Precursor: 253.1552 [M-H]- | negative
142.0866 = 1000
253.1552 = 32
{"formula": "C13H22N2O3", "rdbe": "4", "smiles": "O=C(O)CCC1CCN(C(=O)NC2CCCC2)C1", "instrument": "Orbitrap ID-X", "collision_energy": "20% (normalized)"}
